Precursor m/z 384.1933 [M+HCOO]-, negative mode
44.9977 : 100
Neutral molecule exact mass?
339.1947
Formula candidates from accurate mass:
C11H27FN7O2P (+0.9 ppm), C20H25N3O2 (+1.2 ppm), C17H29ClF3N (+3.1 ppm), C10H26FN9OS (-4.2 ppm); 14 CHNOPSFCl formulas within 5 ppm
Candidate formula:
C20H25N3O2
Resolved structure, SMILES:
COc1ccc(CNC(=O)NC2CCC(c3ccccc3)CC2)cn1
Common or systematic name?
3-[(6-methoxypyridin-3-yl)methyl]-1-(4-phenylcyclohexyl)urea
Which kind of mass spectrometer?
Orbitrap ID-X
Which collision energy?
20% (normalized)
